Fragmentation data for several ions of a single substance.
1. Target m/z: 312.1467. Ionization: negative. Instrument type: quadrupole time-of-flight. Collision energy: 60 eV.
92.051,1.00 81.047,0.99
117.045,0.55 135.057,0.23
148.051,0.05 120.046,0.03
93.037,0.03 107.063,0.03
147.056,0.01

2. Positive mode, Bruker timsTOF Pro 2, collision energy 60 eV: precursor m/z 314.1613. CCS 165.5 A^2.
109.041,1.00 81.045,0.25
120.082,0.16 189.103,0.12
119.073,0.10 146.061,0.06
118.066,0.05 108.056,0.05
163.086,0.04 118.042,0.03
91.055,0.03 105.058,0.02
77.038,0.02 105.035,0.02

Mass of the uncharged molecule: 313.1540 from 312.1467 as [M-H]-; 313.1540 from 314.1613 as [M+H]+.
{"formula": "C16H19N5O2", "fragments": "from the [M+H]+ precursor, 189.103 C11H13N2O+; 120.082 C8H10N+; 119.073 C8H9N+; 109.041 C5H5N2O+; 81.045 C4H5N2+", "smiles": "Cc1nc(C(=O)N2CCN(c3ccc(C(N)=O)cc3)CC2)c[nH]1"}
